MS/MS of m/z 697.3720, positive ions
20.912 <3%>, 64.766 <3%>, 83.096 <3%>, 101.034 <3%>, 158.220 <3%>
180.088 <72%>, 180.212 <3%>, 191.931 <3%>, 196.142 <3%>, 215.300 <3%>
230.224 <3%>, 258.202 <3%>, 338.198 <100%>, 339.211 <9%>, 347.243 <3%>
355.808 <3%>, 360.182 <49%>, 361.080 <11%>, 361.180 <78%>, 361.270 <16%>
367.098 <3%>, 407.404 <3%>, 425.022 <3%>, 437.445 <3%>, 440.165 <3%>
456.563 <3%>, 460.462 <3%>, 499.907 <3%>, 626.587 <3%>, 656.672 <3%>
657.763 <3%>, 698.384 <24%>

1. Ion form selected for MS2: [2M+Na]+
2. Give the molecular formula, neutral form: C19H23N5O
3. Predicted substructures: methoxy; benzene ring; pyrimidine
4. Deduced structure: COCc1cc(NC2c3ccccc3CCCC2C)n2ncnc2n1
5. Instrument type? Bruker timsTOF Pro 2
6. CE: 20/40/60 eV combined
7. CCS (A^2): 274.8
